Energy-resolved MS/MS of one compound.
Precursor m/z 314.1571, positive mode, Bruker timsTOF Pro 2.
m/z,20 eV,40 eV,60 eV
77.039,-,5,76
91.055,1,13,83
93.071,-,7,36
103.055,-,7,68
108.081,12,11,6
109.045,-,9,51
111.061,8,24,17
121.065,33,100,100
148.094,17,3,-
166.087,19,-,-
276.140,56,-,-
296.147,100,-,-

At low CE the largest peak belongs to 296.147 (C16H20F2NO2+); by high CE, 121.065 (C8H9O+) is largest.
Adduct	[M+H]+
Fragments	296.147 C16H20F2NO2+, 276.140 C16H19FNO2+, 166.087 C9H12NO2+, 148.094 C7H12F2N+, 121.065 C8H9O+, 111.061 C7H8F+, 109.045 C4H7F2O+, 108.081 C7H10N+
Formula	C16H21F2NO3
Smiles	CC(C(=O)NCC1(O)CCC(F)(F)CC1)c1cccc(O)c1
Name	N-[(4,4-difluoro-1-hydroxycyclohexyl)methyl]-2-(3-hydroxyphenyl)propanamide
